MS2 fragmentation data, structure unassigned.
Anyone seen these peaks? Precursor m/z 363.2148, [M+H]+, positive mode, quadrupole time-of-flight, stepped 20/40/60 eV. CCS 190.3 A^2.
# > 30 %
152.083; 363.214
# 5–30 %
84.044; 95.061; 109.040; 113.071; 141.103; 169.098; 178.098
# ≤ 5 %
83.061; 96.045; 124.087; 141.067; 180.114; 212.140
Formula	C17H26N6O3
Groups	imide, methoxy, tertiary amine, urea, piperazine, pyrimidine
Smiles	CC1(C)NC(=O)N(CCCN2CCN(c3nccc(OC)n3)CC2)C1=O
